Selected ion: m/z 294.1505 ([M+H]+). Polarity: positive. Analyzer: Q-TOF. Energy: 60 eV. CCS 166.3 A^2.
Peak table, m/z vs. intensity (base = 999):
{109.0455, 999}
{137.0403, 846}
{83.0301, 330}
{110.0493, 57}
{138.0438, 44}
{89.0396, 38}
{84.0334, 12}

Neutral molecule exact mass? 293.1427. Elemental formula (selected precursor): C16H21FNO3+. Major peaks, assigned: 137.0403 C8H6FO+, 109.0455 C7H6F+. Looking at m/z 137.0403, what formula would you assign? C8H6FO+. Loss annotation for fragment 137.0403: C8H15NO2. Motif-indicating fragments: 109.0455 = fluorobenzyl. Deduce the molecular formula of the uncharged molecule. C16H20FNO3. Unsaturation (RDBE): 7. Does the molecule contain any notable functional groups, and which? carboxylic acid, amide, benzene ring, aryl fluoride. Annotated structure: Cc1ccc(C(=O)N2CCCC(CC(=O)O)CC2)c(F)c1. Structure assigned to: 2-[1-(2-fluoro-4-methylbenzoyl)azepan-4-yl]acetic acid.
